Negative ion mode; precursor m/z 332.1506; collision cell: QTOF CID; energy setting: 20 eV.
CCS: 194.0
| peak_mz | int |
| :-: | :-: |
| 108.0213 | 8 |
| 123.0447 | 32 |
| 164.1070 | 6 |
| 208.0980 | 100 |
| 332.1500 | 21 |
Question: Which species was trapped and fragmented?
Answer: [M-H]-
Question: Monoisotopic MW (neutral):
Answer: 333.1576
Question: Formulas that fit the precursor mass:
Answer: C18H23NO5 (+0.8 ppm), C16H25F2NO2S (+1.4 ppm), C8H25Cl2N9O (+5.9 ppm), C14H19N7O3 (+8.8 ppm); 38 CHNOPSFCl formulas within 10 ppm
Question: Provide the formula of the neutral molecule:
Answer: C18H23NO5
Question: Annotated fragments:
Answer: 208.0980 C11H14NO3-, 164.1070 C10H14NO-, 123.0447 C7H7O2-, 108.0213 C6H4O2-
Question: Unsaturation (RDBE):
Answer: 8
Question: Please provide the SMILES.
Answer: COc1ccccc1OCCC(=O)N1CC2CCCC2(C(=O)O)C1
